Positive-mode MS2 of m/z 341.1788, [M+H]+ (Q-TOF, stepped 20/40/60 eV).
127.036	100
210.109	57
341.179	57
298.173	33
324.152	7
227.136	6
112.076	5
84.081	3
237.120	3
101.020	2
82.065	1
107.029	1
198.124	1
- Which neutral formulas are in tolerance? C9H22F2N10S (-0.7 ppm), C16H22F2N4O2 (+1.3 ppm), C11H20N10O3 (-1.4 ppm), C13H26F2N4O2S (-8.6 ppm), C15H30Cl2N2O2 (+9.1 ppm); 43 CHNOPSFCl formulas within 10 ppm
- Elemental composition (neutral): C16H22F2N4O2
- Can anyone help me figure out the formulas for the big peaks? 324.152 C16H20F2N3O2+; 298.173 C15H22F2N3O+; 227.136 C12H17F2N2+; 210.109 C12H14F2N+; 127.036 C7H5F2+; 112.076 C6H10NO+
- Which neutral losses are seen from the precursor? H3N (ammonia) to 324.152; CHNO (isocyanic acid) to 298.173
- In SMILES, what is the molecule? C1CCN(Cc2c(F)cccc2F)CC1NC(=O)C(C)NC(N)=O
